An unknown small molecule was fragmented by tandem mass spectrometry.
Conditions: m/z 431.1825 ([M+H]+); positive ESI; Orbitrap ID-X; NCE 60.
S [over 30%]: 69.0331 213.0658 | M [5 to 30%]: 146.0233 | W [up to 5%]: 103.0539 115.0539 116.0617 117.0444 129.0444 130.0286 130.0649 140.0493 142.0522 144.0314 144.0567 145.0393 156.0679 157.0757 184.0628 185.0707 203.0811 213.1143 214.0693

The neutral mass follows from [M+H]+ as 431.1825 - 1.0073 = 430.1752 Da.
Note: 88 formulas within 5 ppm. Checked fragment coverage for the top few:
C23H22N6O3 -0.3 ppm, 100%
C23H30N2O2S2 +0.8 ppm, 100%
C18H23ClN10O +1.7 ppm, 100%
C17H23N10O2P +2.1 ppm, 100%
Rather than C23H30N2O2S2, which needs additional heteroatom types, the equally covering C23H22N6O3 is selected (-0.3 ppm, RDBE 16).
Fragment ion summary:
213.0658 C12H9N2O2+, loss of C11H14N4O
185.0707 C11H9N2O+, loss of C12H14N4O2
145.0393 C8H5N2O+, loss of C15H18N4O2
69.0331 C4H5O+, loss of C19H18N6O2
Possible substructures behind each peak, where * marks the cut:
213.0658 *C(=O)c1ccc(-c2noc(C3CC3)n2)cc1
185.0707 *c1ccc(-c2noc(C3CC3)n2)cc1
145.0393 *c1ccc(-c2noc(*)n2)cc1
Name: 1-[4-(5-CYCLOPROPYL-1,2,4-OXADIAZOL-3-YL)BENZOYL]-4-{[1,3]OXAZOLO[4,5-B]PYRIDIN-2-YL}-1,4-DIAZEPANE; Formula: C23H22N6O3; SMILES: O=C(c1ccc(-c2noc(C3CC3)n2)cc1)N1CCCN(c2nc3ncccc3o2)CC1
Predicted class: Azoles / Oxadiazoles
